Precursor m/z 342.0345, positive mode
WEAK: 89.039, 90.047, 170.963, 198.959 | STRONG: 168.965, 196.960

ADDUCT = [M+H]+
FORMULA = C14H16BrNO4
RDBE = 7
GROUPS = carboxylic acid; amide; benzene ring; morpholine; aryl bromide
SMILES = Cc1ccc(Br)cc1C(=O)N1CCOC(CC(=O)O)C1
INSTRUMENT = Bruker timsTOF Pro 2
COLLISION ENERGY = 40 eV
